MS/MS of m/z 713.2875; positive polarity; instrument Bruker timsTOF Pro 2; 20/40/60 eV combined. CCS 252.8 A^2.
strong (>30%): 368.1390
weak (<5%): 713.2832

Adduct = [2M+Na]+
Formula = C18H20FN3O3
